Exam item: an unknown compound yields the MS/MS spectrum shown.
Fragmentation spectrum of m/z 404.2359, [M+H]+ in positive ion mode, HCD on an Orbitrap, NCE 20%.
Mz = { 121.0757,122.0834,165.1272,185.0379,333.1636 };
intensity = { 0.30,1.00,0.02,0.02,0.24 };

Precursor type [M+H]+; M(neutral) = 404.2359 - 1.0073 = 403.2286 Da.
Accurate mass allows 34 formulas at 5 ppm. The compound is C22H33N3O2S (-1.8 ppm, 8 rings plus double bonds).
Diagnostic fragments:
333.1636 C18H25N2O2S+, loss of pyrrolidine (C4H9N)
122.0834 C7H10N2+, loss of C15H24NO2S
121.0757 C7H9N2+, loss of C15H25NO2S
Matched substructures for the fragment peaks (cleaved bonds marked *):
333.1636 *C(CNS(=O)(=O)c1c(C)c(C)c(C)c(C)c1C)c1cccn1C
122.0834 *NCC(*)c1cccn1C
121.0757 *NCC(*)c1cccn1C
The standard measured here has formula C22H33N3O2S and structure Cc1c(C)c(C)c(S(=O)(=O)NCC(c2cccn2C)N2CCCC2)c(C)c1C.
